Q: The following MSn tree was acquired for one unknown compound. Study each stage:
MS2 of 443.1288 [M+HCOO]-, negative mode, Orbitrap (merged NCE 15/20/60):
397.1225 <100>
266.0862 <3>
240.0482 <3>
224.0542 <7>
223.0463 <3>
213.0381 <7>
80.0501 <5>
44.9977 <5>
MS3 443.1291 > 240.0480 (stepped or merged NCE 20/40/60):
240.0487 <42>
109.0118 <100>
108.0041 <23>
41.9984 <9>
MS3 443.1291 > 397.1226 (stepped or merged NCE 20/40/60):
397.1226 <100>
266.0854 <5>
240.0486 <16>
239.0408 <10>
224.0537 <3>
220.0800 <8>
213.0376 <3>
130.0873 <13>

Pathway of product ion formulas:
C22H23N2O6S- -(C8H13NO5)-> C14H10NOS-
C22H23N2O6S- -(CH2O2)-> C21H21N2O4S-
Question: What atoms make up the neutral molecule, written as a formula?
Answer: C21H22N2O4S
Question: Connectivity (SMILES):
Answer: O=C(C(c1ccccc1)n1sc2ccccc2c1=O)N1CC(CO)C(CO)C1
